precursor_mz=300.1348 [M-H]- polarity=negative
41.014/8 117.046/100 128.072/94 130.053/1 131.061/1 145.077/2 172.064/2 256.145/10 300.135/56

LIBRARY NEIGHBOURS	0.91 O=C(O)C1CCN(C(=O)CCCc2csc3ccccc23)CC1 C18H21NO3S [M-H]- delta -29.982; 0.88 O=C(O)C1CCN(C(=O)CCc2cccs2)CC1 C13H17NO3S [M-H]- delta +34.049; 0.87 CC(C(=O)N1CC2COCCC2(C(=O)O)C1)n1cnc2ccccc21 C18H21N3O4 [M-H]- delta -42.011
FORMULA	C16H19N3O3
SMILES	CC(C(=O)N1CCC(C(=O)O)CC1)n1cnc2ccccc21
INSTRUMENT	Orbitrap ID-X, MSn scans merged into one pseudo-MS2
COLLISION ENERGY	NCE 15/20/30/40/60 merged
